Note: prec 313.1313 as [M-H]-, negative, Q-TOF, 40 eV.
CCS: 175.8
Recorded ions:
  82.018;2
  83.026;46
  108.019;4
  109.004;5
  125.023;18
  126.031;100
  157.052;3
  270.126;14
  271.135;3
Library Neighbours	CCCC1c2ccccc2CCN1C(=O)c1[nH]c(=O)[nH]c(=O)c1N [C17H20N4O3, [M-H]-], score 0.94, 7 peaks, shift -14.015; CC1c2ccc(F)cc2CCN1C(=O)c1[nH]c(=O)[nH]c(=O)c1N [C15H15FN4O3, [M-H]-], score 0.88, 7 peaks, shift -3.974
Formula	C16H18N4O3
Neutral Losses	CHNO (isocyanic acid) to 270.126
Smiles	CCC1c2ccccc2CCN1C(=O)c1[nH]c(=O)[nH]c(=O)c1N
Name	5-amino-6-(1-ethyl-1,2,3,4-tetrahydroisoquinoline-2-carbonyl)-1,2,3,4-tetrahydropyrimidine-2,4-dione
